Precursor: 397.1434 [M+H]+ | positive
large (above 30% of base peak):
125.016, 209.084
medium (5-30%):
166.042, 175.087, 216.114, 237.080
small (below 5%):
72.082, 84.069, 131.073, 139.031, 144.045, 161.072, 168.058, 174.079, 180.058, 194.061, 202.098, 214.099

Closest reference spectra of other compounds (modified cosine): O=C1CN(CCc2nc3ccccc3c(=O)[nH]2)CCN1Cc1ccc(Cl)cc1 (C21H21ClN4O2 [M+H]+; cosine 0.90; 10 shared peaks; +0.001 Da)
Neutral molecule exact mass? 396.1353
Molecular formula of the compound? C21H21ClN4O2
Motif-indicating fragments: 125.016 = chlorobenzyl
Anyone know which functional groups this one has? lactam, tertiary amine, benzene ring, piperazine, pyrimidine, aryl chloride
Structure, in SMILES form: Cn1c(CN2CCN(Cc3ccc(Cl)cc3)C(=O)C2)nc2ccccc2c1=O
Which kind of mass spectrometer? Bruker timsTOF Pro 2
Which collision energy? 40 eV
CCS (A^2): 193.2
